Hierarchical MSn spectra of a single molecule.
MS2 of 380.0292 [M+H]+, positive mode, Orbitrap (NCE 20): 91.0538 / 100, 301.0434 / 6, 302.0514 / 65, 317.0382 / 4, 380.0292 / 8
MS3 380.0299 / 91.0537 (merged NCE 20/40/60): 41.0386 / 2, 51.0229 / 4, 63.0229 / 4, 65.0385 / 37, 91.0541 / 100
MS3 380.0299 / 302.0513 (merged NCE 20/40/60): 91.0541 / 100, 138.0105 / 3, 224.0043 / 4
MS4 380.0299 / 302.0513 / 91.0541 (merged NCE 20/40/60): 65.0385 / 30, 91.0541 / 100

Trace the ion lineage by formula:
C16H15ClN3O2S2+, minus C9H8ClN3O2S2 gives C7H7+
C16H15ClN3O2S2+, minus CH2O2S gives C15H13ClN3S+, minus C8H6ClN3S gives C7H7+
1. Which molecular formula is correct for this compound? C16H14ClN3O2S2
2. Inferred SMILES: CS(=O)(=O)n1nc(-c2ccc(Cl)cc2)nc1SCc1ccccc1
